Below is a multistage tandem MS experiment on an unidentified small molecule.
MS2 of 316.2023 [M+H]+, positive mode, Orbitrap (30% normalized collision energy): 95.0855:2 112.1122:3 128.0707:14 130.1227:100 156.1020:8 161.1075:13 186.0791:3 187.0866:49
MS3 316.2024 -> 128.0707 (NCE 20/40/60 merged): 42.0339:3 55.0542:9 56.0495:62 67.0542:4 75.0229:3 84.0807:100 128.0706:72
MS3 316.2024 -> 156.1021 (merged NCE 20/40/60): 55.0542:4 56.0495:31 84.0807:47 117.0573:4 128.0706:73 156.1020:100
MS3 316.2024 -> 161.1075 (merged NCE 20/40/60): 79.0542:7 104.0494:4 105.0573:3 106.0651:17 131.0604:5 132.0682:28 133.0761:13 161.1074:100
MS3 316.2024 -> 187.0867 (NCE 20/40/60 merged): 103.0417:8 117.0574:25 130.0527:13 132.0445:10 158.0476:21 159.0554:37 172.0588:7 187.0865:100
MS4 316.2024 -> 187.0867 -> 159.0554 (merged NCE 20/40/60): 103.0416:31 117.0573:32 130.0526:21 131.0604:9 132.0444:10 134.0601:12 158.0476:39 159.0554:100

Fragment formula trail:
C18H26N3O2+ -(C12H16N2)-> C6H10NO2+
C18H26N3O2+ -(C10H12N2)-> C8H14NO2+
C18H26N3O2+ -(C8H13NO2)-> C10H13N2+
C18H26N3O2+ -(C7H15NO)-> C11H11N2O+ -(C2H4)-> C9H7N2O+
Identify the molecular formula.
C18H25N3O2
Best-matching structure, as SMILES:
CCn1cc(NC(=O)N2CCCCC2CCO)c2ccccc21
